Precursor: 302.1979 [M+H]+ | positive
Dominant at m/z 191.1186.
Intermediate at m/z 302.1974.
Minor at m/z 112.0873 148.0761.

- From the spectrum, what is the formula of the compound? C16H23N5O
- Molecular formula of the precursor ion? C16H24N5O+
- Determine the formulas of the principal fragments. 191.1186 C11H15N2O+
- Elucidated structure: CCc1nnc(CN2CCN(c3ccccc3O)CC2)n1C
- So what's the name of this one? 2-{4-[(5-ethyl-4-methyl-4H-1,2,4-triazol-3-yl)methyl]piperazin-1-yl}phenol
- Which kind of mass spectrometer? Bruker timsTOF Pro 2
- Which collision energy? 20 eV
- Collision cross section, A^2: 169.8
